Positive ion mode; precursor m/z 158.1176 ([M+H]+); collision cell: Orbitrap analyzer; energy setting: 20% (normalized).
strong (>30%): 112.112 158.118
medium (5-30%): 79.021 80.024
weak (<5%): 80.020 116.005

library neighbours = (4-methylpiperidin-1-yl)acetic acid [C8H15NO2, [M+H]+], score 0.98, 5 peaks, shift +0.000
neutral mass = 157.1103
candidate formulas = C8H15NO2 (+0.3 ppm)
formula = C8H15NO2
precursor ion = C8H16NO2+
neutral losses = CH2O2 (formic acid (or H2O + CO)) to 112.112
groups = carboxylic acid, secondary amine, piperidine
smiles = CC1(C)CCCNC1C(=O)O
